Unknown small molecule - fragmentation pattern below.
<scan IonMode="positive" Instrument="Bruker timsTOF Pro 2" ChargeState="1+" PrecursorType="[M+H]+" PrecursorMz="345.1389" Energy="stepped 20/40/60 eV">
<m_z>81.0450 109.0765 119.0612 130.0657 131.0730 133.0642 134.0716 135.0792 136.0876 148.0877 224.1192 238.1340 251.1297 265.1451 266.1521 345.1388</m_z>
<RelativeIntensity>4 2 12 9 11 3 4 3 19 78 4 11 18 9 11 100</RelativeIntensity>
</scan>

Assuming [M+H]+, what neutral mass results? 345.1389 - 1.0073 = 344.1316 Da.
Formula: C17H20N4O2S, +2.7 ppm, RDBE 10 (one of 73 candidates at 10 ppm).
Fragment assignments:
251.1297 C15H15N4+, loss of C2H6O2S
148.0877 C8H10N3+, loss of C9H11NO2S
136.0876 C7H10N3+, loss of C10H11NO2S
131.0730 C9H9N+, loss of C8H12N3O2S
119.0612 C7H7N2+, loss of C10H14N2O2S
Cleaved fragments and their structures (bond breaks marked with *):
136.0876 *N(*)c1ccnc(C2CC2)n1
119.0612 *c1ccnc(C2CC2)n1
Correct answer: CS(=O)(=O)N1CCN(c2ccnc(C3CC3)n2)Cc2ccccc21 with formula C17H20N4O2S
